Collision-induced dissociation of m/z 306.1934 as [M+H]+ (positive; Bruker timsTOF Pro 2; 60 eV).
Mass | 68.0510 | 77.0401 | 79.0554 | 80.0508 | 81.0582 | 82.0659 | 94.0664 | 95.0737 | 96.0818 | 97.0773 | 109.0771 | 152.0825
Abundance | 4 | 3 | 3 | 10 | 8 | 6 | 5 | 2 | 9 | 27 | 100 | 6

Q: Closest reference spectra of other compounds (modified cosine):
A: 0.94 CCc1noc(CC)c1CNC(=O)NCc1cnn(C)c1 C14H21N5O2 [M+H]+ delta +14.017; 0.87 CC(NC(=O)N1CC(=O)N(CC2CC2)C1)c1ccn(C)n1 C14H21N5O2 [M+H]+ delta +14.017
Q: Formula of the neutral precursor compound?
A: C15H23N5O2
Q: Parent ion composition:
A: C15H24N5O2+
Q: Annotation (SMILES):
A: CCC(NC(=O)NCc1c(C)n[nH]c1C)c1c(C)noc1C
